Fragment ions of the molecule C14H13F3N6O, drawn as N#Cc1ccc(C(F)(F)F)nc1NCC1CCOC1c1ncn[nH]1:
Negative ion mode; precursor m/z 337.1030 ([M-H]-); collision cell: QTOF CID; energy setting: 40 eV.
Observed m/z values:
108.057	137
116.026	68
120.057	20
186.028	999
CCS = 169.3
